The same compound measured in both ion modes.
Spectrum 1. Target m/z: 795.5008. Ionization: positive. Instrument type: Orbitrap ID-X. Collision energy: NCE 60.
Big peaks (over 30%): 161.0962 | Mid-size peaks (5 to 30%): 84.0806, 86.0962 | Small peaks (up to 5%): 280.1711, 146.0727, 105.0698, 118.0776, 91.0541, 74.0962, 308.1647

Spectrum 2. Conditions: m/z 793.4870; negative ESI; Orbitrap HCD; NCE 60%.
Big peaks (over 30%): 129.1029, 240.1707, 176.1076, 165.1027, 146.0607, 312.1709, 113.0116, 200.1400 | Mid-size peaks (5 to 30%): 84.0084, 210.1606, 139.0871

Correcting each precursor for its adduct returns 794.4935 from 795.5008 as [M+H]+; 794.4943 from 793.4870 as [M-H]-.
What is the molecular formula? C43H66N6O8
Annotated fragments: from the [M-H]- precursor, 240.1707 C12H22N3O2-, 176.1076 C11H14NO-, 165.1027 C9H13N2O-, 146.0607 C9H8NO-, 129.1029 C6H13N2O-
Connectivity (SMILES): CCN(CC)CCCCC(NC(=O)C(CC(C)C)NC(=O)C(C)NC(=O)C(Cc1ccccc1)NC(=O)c1ccc(C(C)(C)C)cc1)C(=O)NC(CO)C(=O)OC
